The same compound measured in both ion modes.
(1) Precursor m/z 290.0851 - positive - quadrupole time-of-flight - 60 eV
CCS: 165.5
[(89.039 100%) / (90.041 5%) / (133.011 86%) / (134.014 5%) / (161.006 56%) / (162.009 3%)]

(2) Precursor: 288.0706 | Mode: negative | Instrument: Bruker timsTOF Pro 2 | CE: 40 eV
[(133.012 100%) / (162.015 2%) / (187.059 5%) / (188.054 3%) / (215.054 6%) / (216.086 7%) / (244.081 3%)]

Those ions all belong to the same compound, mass 289.0778 from 290.0851 as [M+H]+; 289.0779 from 288.0706 as [M-H]-.
Q: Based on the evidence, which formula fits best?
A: C15H15NO3S
Q: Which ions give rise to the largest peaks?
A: from the [M+H]+ precursor, 161.006 C9H5OS+; 133.011 C8H5S+
Q: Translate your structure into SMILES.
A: O=C(O)C1CCN(C(=O)c2csc3ccccc23)CC1
